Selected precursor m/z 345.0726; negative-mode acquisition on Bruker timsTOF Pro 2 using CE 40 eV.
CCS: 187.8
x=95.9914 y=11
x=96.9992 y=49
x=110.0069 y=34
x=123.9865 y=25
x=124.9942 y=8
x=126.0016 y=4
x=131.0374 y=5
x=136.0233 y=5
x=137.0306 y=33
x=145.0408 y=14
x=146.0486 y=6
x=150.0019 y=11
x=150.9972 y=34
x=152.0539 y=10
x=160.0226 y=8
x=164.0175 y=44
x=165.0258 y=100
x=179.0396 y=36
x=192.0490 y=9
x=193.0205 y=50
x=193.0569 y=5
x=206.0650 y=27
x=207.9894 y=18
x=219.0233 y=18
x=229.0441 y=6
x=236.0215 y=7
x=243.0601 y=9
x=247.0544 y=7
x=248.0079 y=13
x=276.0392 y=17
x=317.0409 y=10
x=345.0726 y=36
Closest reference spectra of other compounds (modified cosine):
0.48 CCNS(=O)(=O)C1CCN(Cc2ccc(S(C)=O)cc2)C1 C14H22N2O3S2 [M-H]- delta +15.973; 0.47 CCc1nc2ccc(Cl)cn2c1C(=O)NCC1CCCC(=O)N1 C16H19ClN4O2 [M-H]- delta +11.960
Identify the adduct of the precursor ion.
[M-H]-
Which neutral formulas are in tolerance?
C17H18N2O2S2 (-3.2 ppm), C12H19ClF3N2O2P (-7.5 ppm), C10H12F2N8O2S (+7.7 ppm), C17H12F2N2O4 (+9.7 ppm); 112 CHNOPSFCl formulas within 10 ppm
What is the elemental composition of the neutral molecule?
C17H18N2O2S2
Major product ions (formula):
193.0205 C9H7NO2S-; 179.0396 C9H9NOS-; 165.0258 C8H7NOS-; 164.0175 C8H6NOS-; 137.0306 C7H7NS-; 123.9865 C5H2NOS-; 110.0069 C5H4NS-; 96.9992 C4H3NS-
How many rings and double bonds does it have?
10
Identify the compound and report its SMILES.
O=C(Nc1ccc(C(=O)N(Cc2ccsc2)C2CC2)s1)C1CC1
Common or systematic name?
5-cyclopropaneamido-N-cyclopropyl-N-[(thiophen-3-yl)methyl]thiophene-2-carboxamide
